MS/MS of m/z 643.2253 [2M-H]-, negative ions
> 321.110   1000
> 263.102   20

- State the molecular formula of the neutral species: C15H18N2O6
- Which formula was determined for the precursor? C30H35N4O12-
- Assign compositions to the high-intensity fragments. 321.110 C15H17N2O6-
- Name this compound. 2-{4-[2-(methylcarbamoyl)morpholine-4-carbonyl]phenoxy}acetic acid
- SMILES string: CNC(=O)C1CN(C(=O)c2ccc(OCC(=O)O)cc2)CCO1
- Instrument: Bruker timsTOF Pro 2
- Which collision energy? 20 eV
- Collision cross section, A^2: 237.2
